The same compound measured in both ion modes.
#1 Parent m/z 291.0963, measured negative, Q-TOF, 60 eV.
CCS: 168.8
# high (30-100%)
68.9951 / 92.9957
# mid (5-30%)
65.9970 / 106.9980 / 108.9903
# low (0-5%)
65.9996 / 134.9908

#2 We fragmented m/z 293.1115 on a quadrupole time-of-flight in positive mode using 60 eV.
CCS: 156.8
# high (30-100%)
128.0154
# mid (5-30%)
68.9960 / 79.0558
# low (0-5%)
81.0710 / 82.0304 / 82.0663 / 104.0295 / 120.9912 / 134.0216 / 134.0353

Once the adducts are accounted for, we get 292.1036 from 291.0963 as [M-H]-; 292.1042 from 293.1115 as [M+H]+.
Suggest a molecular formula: C12H15F3N2O3. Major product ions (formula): from the [M-H]- precursor, 106.9980 C3F3N-; 68.9951 CF3-. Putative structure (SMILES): FC(F)(F)c1onc(C)c1C(=O)NCC1(C)CCOC1. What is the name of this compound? 3-methyl-N-[(3-methyloxolan-3-yl)methyl]-5-(trifluoromethyl)-1,2-oxazole-4-carboxamide.
